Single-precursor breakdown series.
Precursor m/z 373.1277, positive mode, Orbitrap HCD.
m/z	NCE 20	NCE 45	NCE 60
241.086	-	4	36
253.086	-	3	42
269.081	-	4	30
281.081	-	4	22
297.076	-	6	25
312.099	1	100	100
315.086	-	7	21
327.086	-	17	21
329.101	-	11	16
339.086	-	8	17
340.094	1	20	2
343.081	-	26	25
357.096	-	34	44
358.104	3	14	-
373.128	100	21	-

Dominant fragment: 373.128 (C20H21O7+) at low energy, 312.099 (C18H16O5+) at high energy.
{"adduct": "[M+H]+", "formula": "C20H20O7", "smiles": "COc1cc(OC)c2c(=O)c(OC)c(-c3ccc(OC)c(OC)c3)oc2c1", "name": "Quercetin pentamethyl ether"}
